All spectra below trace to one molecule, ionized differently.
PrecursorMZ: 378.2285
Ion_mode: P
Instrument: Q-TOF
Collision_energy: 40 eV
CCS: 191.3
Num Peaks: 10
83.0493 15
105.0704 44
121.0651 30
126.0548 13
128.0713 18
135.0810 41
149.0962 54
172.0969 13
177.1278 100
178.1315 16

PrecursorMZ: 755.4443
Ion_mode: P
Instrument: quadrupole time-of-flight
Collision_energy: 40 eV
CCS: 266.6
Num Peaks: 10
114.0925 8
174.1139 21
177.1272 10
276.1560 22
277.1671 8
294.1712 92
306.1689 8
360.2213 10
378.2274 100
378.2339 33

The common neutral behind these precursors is 377.2212 from 378.2285 as [M+H]+; 377.2185 from 755.4443 as [2M+H]+.
- Formula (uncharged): C21H31NO5
- Give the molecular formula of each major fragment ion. from the [M+H]+ precursor, 177.1278 C12H17O+, 149.0962 C10H13O+, 135.0810 C9H11O+, 128.0713 C6H10NO2+, 105.0704 C8H9+
- Compound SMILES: Cc1ccc(C(C)C)c(OC(C)C(=O)N(CCC(=O)O)C2CCOCC2)c1
- Best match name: 3-{2-[5-methyl-2-(propan-2-yl)phenoxy]-N-(oxan-4-yl)propanamido}propanoic acid
